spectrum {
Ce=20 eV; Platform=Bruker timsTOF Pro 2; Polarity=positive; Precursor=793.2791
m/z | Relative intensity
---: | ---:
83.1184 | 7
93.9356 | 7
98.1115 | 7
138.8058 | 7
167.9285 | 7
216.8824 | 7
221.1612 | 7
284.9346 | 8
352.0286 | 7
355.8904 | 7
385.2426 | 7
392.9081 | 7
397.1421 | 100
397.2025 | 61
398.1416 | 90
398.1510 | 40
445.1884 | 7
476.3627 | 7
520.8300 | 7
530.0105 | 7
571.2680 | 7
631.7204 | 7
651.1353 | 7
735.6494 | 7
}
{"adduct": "[2M+H]+", "neutral_mass": "396.1353", "formula": "C21H21ClN4O2", "rdbe": "13", "groups": "benzene ring, pyridine, aryl chloride", "smiles": "O=c1c(Cl)c(NCc2cccnc2OC2CCCC2)cnn1-c1ccccc1", "name": "4-chloro-5-({[2-(cyclopentyloxy)pyridin-3-yl]methyl}amino)-2-phenyl-2,3-dihydropyridazin-3-one"}
